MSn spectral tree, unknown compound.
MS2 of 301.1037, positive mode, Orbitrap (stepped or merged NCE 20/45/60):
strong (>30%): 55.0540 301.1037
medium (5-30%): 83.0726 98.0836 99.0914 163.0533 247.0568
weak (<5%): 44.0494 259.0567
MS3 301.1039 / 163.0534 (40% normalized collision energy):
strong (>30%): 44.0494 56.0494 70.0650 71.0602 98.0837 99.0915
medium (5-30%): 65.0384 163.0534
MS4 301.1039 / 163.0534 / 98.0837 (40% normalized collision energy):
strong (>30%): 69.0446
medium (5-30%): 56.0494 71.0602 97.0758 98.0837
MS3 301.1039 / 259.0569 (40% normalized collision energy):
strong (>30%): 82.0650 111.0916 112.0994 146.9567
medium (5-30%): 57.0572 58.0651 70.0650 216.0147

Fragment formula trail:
C13H21N2O2S2+, minus C8H10S gives C5H11N2O2S+, minus HO2S gives C5H10N2+
C13H21N2O2S2+, minus C3H6 gives C10H15N2O2S2+
1. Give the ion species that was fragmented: [M+H]+
2. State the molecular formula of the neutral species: C13H20N2O2S2
3. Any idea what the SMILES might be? O=S(=O)(c1cccs1)N1CCCN(C2CCC2)CC1
